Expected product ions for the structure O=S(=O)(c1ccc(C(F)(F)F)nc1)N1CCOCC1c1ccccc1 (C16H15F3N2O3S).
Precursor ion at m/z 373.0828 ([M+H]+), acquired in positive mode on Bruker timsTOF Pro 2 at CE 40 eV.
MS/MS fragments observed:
**30-100%** 128.0313; 146.0219; 162.0917
**5-30%** 91.0553; 105.0708; 119.0498; 147.0293; 148.0377; 161.0453; 164.0324; 211.9993; 253.0261
Ion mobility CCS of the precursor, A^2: 171.5
